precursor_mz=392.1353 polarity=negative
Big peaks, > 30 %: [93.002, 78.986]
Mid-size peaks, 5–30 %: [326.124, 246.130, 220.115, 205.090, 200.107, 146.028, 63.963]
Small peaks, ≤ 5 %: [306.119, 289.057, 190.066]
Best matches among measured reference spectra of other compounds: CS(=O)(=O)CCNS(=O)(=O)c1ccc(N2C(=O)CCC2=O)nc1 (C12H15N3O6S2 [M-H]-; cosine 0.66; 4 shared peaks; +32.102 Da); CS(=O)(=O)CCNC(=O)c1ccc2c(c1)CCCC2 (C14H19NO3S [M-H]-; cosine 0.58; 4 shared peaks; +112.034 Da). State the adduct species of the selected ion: [M+HCOO]-. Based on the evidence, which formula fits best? C16H23F2NO3S. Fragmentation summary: 246.130 C15H17FNO-, 93.002 C2H5O2S-, 78.986 CH3O2S-. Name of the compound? N-[1-(2,4-difluorophenyl)-2,2-dimethylpropyl]-4-methanesulfonylbutanamide. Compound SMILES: Fc1ccc(C(NC(=O)CCCS(C)(=O)=O)C(C)(C)C)c(F)c1. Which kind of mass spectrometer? Bruker timsTOF Pro 2. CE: 40 eV. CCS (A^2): 187.3.
